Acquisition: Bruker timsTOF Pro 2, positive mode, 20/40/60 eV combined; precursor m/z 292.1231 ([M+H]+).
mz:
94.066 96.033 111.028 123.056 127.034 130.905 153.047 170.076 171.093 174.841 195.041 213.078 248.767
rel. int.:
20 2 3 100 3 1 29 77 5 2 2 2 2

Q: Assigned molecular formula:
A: C13H17N5OS
Q: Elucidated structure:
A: CCc1[nH]ncc1C(=O)NC1CCc2nc(N)sc2C1
